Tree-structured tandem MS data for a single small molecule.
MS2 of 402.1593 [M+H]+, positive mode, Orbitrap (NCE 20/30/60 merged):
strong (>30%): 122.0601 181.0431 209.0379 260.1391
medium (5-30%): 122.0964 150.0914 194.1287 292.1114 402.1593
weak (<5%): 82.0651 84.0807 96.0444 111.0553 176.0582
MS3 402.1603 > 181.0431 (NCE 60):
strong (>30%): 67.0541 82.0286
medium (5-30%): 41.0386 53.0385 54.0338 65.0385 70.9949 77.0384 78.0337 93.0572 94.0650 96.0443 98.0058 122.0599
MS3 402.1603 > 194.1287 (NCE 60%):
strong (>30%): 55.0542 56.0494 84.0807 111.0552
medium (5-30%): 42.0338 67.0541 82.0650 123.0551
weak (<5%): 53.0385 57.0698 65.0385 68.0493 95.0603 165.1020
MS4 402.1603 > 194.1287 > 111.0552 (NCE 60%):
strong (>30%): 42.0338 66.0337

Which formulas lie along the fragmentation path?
C19H24N5O3S+ -(C11H15N3O2)-> C8H9N2OS+
C19H24N5O3S+ -(C9H8N2O2S)-> C10H16N3O+ -(C5H9N)-> C5H7N2O+
- Write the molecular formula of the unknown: C19H23N5O3S
- Give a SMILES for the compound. Cc1ccc(OCC2CCN(C(=O)CC3CSc4ncc(C)c(=O)n43)C2)nn1
